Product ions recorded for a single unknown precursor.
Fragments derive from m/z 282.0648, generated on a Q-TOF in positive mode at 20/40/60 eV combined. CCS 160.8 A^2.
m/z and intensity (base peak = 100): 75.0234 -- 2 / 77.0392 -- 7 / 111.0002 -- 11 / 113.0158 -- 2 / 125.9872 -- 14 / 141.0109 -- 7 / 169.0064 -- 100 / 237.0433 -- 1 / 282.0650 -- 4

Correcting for [M+H]+, the parent compound comes out at 282.0648 - 1.0073 = 281.0575 Da.
Of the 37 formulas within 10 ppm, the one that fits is C12H12ClN3O3 (+2.9 ppm, RDBE 8).
Top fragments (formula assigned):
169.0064 C8H6ClO2+, loss of C4H7N3O
141.0109 C7H6ClO+, loss of C5H7N3O2
111.0002 C6H4Cl+, loss of C6H9N3O3
77.0392 C6H5+, loss of C6H8ClN3O3; phenyl
Annotation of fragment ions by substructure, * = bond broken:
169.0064 *C(=O)c1ccc(OC)c(Cl)c1
141.0109 *c1ccc(OC)c(Cl)c1
111.0002 *c1ccc(*)c(Cl)c1
Spectrum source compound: Clc1cc(C(=O)Nc2nonc2CC)ccc1OC, C12H12ClN3O3.
Remember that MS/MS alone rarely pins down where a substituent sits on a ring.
